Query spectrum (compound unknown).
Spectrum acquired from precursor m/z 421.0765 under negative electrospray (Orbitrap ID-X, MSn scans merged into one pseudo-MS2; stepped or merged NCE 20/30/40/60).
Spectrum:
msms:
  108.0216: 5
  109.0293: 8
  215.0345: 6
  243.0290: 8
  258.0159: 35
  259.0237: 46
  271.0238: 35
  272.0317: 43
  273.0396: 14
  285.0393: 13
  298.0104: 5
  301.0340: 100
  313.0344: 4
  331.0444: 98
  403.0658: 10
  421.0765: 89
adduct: [M-H]-
formula: C19H18O11
np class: Shikimates and Phenylpropanoids > Xanthones
name: Mangiferin
smiles: o1c2cc(O)c(O)cc2c(=O)c2c(O)c(C3OC(CO)C(O)C(O)C3O)c(O)cc12
reported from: Mangifera indica, Salacia reticulata and 96 more
